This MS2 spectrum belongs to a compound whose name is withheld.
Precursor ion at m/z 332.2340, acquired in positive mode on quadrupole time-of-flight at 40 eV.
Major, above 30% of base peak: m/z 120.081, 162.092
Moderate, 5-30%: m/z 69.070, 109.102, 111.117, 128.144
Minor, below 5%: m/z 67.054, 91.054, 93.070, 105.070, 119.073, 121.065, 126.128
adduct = [M+H]+
neutral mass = 331.2260
fragments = 162.092 C10H12NO+, 120.081 C8H10N+, 111.117 C8H15+, 109.102 C8H13+, 69.070 C5H9+
formula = C19H29N3O2
rdbe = 7
smiles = c1(CNC(C)=O)cccc(CNC(=O)NCC2CCC(C)CC2)c1
